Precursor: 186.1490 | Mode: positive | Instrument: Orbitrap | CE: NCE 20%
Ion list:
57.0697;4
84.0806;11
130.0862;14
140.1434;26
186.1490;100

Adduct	[M+H]+
Formula	C10H19NO2
Groups	carboxylic acid; tertiary amine; piperidine
Smiles	CC(C)CN1CCCCC1C(=O)O
Name	1-isobutylpiperidine-2-carboxylic acid
